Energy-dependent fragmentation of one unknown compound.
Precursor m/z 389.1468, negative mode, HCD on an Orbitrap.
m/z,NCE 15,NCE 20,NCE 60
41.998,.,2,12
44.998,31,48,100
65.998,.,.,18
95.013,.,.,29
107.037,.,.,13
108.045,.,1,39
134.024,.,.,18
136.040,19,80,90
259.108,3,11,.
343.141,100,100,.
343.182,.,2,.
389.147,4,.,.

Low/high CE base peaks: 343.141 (C17H19N4O4-) / 44.998 (CHO2-).
In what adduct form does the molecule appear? [M+HCOO]-
Major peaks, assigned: 343.141 C17H19N4O4-; 136.040 C7H6NO2-; 134.024 C7H4NO2-; 108.045 C6H6NO-; 65.998 C3NO-; 44.998 CHO2-; 41.998 CNO-
Q: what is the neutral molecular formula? C17H20N4O4
Inferred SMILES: C1(NC(=O)Nc2ccc3c(c2)OCO3)(c2nc(C)no2)CCCCC1
